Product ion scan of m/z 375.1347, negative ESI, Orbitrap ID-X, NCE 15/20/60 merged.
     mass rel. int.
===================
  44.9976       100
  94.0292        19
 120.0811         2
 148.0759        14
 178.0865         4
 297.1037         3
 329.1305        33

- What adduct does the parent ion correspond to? [M+HCOO]-
- If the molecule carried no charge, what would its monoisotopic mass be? 330.1380
- Elemental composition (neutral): C18H19FN2O3
- Which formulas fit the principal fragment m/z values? 329.1305 C18H18FN2O3-, 148.0759 C9H10NO-, 94.0292 C5H4NO-
- Proposed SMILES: COc1cc(=O)n2c(c1C(=O)NCc1ccc(F)cc1)CCCC2
